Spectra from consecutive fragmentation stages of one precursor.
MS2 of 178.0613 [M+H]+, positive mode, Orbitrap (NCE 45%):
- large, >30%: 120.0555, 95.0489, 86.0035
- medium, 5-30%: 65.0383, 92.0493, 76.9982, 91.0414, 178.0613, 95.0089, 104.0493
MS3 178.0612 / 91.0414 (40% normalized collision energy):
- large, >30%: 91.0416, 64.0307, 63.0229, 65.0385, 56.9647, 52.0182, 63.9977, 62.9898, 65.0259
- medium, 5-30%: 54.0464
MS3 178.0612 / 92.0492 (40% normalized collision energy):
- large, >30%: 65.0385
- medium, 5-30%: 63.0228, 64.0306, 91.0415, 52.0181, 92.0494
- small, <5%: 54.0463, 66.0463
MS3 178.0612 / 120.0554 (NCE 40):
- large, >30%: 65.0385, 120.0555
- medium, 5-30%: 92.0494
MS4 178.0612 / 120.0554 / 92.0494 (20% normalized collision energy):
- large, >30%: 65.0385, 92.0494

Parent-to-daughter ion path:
C8H8N3O2+, minus C2H2O2 gives C6H6N3+, minus N2 gives C6H6N+
1. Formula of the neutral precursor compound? C8H7N3O2
2. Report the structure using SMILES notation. O=C(O)Cn1nnc2ccccc21
